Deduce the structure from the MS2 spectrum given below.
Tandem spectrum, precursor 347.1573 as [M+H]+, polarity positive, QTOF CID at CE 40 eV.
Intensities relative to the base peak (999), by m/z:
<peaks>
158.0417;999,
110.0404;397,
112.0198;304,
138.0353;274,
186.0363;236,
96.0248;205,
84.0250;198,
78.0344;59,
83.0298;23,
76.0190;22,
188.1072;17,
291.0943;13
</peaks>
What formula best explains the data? C19H20F2N2O2. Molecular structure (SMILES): CC1(C)CCN(C(=O)c2ncccc2OCC(F)F)c2ccccc21. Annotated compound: 1-[3-(2,2-difluoroethoxy)pyridine-2-carbonyl]-4,4-dimethyl-1,2,3,4-tetrahydroquinoline.
